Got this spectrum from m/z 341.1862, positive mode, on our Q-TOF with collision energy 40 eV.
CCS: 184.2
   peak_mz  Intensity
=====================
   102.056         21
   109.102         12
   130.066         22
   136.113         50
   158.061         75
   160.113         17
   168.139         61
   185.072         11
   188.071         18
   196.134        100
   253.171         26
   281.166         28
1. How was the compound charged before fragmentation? [M+H]+
2. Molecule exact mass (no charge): 340.1787
3. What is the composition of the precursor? C20H25N2O3+
4. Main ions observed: 196.134 C11H18NO2+, 168.139 C10H18NO+, 158.061 C10H8NO+
5. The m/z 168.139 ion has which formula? C10H18NO+
6. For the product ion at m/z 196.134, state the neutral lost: C9H7NO
7. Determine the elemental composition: C20H24N2O3
8. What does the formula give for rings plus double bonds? 10
9. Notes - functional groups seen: ester, methoxy, tertiary amine, benzene ring, pyrrolidine
10. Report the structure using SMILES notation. COC(=O)C1CC2CCCCC2N1Cc1cc(-c2ccccc2)no1
